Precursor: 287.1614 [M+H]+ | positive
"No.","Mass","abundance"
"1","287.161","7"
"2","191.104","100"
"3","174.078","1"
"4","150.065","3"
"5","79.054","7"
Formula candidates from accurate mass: C14H18N6O (-0.3 ppm), C14H26N2S2 (+1.3 ppm), C19H20F2 (+2.9 ppm), C11H19FN6O2 (-4.3 ppm), C13H22N2O5 (+4.4 ppm); 8 CHNOPSFCl formulas within 5 ppm
What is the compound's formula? C14H18N6O
Assign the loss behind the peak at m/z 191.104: C6H8O
Compound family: Cyclopentyl nucleosides
Substance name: abacavir
Which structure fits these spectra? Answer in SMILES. Nc1nc(NC2CC2)c2ncn(C3C=CC(CO)C3)c2n1
MS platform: Orbitrap ID-X
Energy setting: 30% (normalized)
